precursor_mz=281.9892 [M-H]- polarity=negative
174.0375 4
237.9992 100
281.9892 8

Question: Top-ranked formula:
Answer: C11H9NO4S2
Question: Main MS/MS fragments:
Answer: 237.9992 C10H8NO2S2-
Question: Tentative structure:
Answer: O=C(O)c1cc(S(=O)(=O)Nc2ccccc2)cs1
Question: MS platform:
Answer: Orbitrap ID-X
Question: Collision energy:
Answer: NCE 15%
